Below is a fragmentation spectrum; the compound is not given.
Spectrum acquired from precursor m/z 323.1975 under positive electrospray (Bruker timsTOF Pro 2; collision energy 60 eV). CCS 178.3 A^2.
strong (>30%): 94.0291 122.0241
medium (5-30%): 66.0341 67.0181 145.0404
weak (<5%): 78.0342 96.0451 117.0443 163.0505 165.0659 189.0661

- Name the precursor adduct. [M+H]+
- Neutral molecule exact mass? 322.1893
- What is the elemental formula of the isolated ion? C17H27N2O4+
- Assigned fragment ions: 122.0241 C6H4NO2+, 94.0291 C5H4NO+, 66.0341 C4H4N+
- Label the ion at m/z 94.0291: C5H4NO+
- Which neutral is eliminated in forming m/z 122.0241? C11H23NO2
- Write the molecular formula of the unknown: C17H26N2O4
- Sum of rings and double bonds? 6
- Can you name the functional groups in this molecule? amide, methoxy, pyridine, morpholine
- Resolved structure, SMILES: CCC(C)Oc1cc(C(=O)N2CCOCC2CCOC)ccn1
- What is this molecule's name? 4-[2-(butan-2-yloxy)pyridine-4-carbonyl]-3-(2-methoxyethyl)morpholine
